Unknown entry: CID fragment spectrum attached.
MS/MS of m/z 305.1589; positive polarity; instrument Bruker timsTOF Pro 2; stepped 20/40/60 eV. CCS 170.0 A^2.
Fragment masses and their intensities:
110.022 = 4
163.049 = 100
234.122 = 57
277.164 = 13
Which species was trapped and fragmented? [M+H]+. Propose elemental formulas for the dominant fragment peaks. 277.164 C12H20F3N4+, 234.122 C10H15F3N3+, 163.049 C6H6F3N2+. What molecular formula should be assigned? C13H19F3N4O. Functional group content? lactam; tertiary amine; pyrazole; trifluoromethyl. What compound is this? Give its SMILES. CCC1C(=O)NCCCN1Cc1cc(C(F)(F)F)nn1C.
